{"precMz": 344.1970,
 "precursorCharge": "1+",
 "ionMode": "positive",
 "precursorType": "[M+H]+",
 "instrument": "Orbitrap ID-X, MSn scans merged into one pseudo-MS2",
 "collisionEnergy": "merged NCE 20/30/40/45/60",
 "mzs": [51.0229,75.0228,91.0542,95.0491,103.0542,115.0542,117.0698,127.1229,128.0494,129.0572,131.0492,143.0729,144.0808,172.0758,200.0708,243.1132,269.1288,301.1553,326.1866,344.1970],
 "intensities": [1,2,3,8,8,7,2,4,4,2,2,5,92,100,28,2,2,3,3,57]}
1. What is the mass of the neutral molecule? 343.1896
2. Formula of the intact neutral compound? C19H25N3O3
3. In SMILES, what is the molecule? n1(C)c(=O)c(C)c(C(=O)N2CCN(CC(C)O)CC2)c2ccccc21
